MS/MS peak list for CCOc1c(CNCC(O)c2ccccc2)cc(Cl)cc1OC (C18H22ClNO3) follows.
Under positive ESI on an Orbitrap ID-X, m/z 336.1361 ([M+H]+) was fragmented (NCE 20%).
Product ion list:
m/z 120.0806; y 5; annotation C8H10N+
m/z 141.0101; y 3; annotation C7H6ClO+
m/z 143.0257; y 3; annotation C7H8ClO+
m/z 169.0414; y 5; annotation C9H10ClO+
m/z 171.0206; y 18; annotation C8H8ClO2+
m/z 199.0517; y 100; annotation C10H12ClO2+
m/z 318.1251; y 16; annotation C18H21ClNO2+
m/z 336.1356; y 22; annotation C18H23ClNO3+
